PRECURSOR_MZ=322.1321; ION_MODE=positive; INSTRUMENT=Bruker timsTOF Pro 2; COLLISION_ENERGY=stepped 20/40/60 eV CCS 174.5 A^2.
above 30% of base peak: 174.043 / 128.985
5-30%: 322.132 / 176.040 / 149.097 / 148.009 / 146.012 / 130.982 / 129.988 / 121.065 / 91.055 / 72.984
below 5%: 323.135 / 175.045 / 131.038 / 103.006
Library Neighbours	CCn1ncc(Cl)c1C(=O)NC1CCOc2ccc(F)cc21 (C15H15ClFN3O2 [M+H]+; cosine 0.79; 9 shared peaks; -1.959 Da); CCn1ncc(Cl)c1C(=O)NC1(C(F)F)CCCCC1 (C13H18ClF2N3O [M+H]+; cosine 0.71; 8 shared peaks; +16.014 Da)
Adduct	[M+H]+
Candidate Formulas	C16H20ClN3O2 (+1.3 ppm), C11H21Cl2N7 (+4.0 ppm), C10H21F2NO8 (+4.0 ppm), C9H19N7O4S (+9.0 ppm); 46 CHNOPSFCl formulas within 10 ppm
Formula	C16H20ClN3O2
Fragments	174.043 C6H9ClN3O+, 146.012 C4H5ClN3O+, 128.985 C4H2ClN2O+
Smiles	CCn1ncc(Cl)c1C(=O)NC(C)(C)c1ccccc1OC
